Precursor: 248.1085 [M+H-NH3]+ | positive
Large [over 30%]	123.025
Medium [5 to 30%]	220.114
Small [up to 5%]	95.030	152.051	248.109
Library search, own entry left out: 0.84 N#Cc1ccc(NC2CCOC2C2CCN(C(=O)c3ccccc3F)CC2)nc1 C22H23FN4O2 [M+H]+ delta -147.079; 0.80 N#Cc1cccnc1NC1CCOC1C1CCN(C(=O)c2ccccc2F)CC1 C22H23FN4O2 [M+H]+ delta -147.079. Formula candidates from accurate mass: C14H17FN2O2 (+1.4 ppm), C9H18ClFN6 (+4.6 ppm), C13H22ClFO2 (-5.5 ppm), C14H20N2OS (-7.0 ppm); 13 CHNOPSFCl formulas within 10 ppm. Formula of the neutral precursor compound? C14H17FN2O2. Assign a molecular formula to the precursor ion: C14H15FNO2+. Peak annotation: 220.114 C13H15FNO+; 123.025 C7H4FO+. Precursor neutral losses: CO (carbon monoxide) to 220.114. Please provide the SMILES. NC(=O)CN(C(=O)c1ccc(F)cc1)C1CCCC1. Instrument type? Bruker timsTOF Pro 2. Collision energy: 20 eV. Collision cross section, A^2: 152.6.
